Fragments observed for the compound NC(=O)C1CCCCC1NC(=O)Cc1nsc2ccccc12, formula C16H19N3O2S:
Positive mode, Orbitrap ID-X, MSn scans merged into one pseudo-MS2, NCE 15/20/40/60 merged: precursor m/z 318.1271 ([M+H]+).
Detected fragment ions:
79.0541	21	C6H7+
81.0697	87	C6H9+
109.0647	100	C7H9O+
121.0105	14
148.0214	22	C8H6NS+
175.0325	10	C9H7N2S+
176.0165	23	C9H6NOS+
301.1006	87	C16H17N2O2S+
